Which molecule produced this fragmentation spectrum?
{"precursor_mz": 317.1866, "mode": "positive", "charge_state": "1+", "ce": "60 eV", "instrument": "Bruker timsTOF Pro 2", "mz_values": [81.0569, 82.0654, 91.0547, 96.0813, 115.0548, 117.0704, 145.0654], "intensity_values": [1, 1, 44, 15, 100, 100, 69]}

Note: [M+H]+ assumed; M = 317.1866 - 1.0073 = 316.1793 Da.
Formula: C18H24N2O3, +2.0 ppm, RDBE 8 (one of 24 candidates at 10 ppm).
Sub-formulas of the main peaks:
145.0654 C10H9O+, loss of C8H16N2O2
117.0704 C9H9+, loss of C9H16N2O3
115.0548 C9H7+, loss of C9H18N2O3
96.0813 C6H10N+, loss of C12H15NO3
91.0547 C7H7+, loss of C11H18N2O3; benzyl/tropylium
Possible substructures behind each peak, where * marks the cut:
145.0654 *C(=O)c1ccc2c(c1)CCC2
117.0704 *c1ccc2c(c1)CCC2
115.0548 *c1ccc2c(c1)CCC2
So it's CNC(=O)CC1(O)CCCN(C(=O)c2ccc3c(c2)CCC3)C1, which fits C18H24N2O3.
